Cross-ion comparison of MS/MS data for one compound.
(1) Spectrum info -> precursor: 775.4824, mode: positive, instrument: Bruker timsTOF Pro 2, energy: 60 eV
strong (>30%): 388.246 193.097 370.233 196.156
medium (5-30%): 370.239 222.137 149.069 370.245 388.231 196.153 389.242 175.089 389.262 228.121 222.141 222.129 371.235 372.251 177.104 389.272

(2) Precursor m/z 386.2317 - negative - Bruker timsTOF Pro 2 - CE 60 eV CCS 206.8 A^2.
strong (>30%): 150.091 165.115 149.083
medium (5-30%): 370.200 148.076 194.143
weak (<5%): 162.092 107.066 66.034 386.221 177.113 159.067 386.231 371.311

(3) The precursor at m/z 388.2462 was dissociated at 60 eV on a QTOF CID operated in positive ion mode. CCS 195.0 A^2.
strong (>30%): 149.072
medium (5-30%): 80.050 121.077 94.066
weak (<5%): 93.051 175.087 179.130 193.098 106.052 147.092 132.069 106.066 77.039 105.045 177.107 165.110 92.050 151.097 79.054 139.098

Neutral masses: 387.2376 from 775.4824 as [2M+H]+; 387.2390 from 386.2317 as [M-H]-; 387.2389 from 388.2462 as [M+H]+.
Q: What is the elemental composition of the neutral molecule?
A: C19H29N7O2
Q: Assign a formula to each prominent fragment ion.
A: from the [M-H]- precursor, 370.200 C18H24N7O2-; 165.115 C8H13N4-; 150.091 C9H12NO-; 149.083 C7H9N4-; 148.076 C9H10NO-
Q: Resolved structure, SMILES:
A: CC1Cc2c(nn(C)c2C(=O)N2CCC(c3nc(N(C)C)n[nH]3)CC2)C(C)O1
